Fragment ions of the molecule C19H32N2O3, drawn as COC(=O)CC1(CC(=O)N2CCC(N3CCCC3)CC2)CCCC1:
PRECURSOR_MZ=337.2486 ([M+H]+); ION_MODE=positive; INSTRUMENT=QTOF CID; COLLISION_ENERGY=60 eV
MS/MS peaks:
strong (>30%): 79.054 81.070 95.086
medium (5-30%): 67.054 72.081 77.038 84.081 93.070 109.065 110.097 136.113 153.102
Collision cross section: 177.4
